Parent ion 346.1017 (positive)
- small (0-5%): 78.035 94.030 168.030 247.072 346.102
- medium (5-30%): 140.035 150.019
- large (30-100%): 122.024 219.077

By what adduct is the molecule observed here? [M+H]+
Neutral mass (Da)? 345.0936
Possible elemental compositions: C14H14F3N3O4 (+2.3 ppm), C10H16FN9S2 (-2.9 ppm), C18H17FNO3P (+4.1 ppm), C10H18F6NO3P (+4.6 ppm); 83 CHNOPSFCl formulas within 10 ppm
Based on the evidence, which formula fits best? C14H14F3N3O4
Suggested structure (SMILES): C(=O)(NCC(F)(F)F)C1CCCN1C(=O)c1ccc(C(=O)O)cn1
Which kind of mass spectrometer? Bruker timsTOF Pro 2
Collision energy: stepped 20/40/60 eV
Collision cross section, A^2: 175.2
